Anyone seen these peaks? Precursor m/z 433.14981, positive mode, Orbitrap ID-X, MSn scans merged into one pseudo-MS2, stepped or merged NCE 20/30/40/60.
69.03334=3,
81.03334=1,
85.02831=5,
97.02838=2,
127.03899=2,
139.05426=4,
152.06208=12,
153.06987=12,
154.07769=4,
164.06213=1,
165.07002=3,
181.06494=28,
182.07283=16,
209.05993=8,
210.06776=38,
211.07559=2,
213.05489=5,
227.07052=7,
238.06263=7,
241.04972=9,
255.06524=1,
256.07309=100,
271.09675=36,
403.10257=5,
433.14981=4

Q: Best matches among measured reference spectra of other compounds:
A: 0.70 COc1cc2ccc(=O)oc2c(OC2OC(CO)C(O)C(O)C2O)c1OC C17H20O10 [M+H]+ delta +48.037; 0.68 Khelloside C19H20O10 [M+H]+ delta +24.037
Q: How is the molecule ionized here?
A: [M+H]+
Q: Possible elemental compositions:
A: C16H30Cl2N2O7 (-1.1 ppm), C22H24O9 (+1.2 ppm), C25H30Cl2S (-4.6 ppm); 116 CHNOPSFCl formulas within 5 ppm
Q: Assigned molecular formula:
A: C22H24O9
Q: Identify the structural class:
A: Benzenoids / Anthracenes
Q: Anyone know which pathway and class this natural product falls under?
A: Polyketides > Polycyclic aromatic polyketides > Anthraquinones and anthrones
Q: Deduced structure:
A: COc1c(O)ccc2c1C(=O)c1c(O)cc(C)cc1C2C1OC(CO)C(O)C(O)C1O
Q: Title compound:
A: Homonataloin B
Q: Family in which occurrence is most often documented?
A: Asphodelaceae
